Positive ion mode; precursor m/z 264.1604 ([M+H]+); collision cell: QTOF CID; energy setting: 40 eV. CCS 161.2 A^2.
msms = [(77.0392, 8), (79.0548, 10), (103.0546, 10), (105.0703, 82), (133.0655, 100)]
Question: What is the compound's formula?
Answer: C15H21NO3
Question: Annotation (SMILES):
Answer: COCC1CN(C(=O)c2ccc(C)c(C)c2)CCO1
